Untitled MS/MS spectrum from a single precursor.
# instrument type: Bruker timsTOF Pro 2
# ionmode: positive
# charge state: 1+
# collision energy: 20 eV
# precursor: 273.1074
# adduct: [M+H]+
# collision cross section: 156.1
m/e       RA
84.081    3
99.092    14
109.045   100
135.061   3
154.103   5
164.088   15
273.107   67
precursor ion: C12H18FN2O2S+
diagnostic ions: 109.045 = fluorobenzyl
formula: C12H17FN2O2S
groups: tertiary amine; sulfonamide; benzene ring; aryl fluoride
smiles: CN(C)C1CN(S(=O)(=O)Cc2cccc(F)c2)C1
name: 1-[(3-fluorophenyl)methanesulfonyl]-N,N-dimethylazetidin-3-amine
